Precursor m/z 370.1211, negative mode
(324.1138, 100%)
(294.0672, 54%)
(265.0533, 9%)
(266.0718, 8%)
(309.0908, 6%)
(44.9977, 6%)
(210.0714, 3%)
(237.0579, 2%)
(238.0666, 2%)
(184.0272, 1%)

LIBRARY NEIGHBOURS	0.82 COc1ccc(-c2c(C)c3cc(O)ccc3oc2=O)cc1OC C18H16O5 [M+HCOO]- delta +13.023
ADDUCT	[M+HCOO]-
FORMULA	C18H16FN3O2
PRECURSOR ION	C19H17FN3O4-
SMILES	COc1cc2c(cc1OC)-c1[nH]nc(Nc3cccc(F)c3)c1C2
INSTRUMENT	Orbitrap ID-X
COLLISION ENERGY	stepped or merged NCE 15/20/60
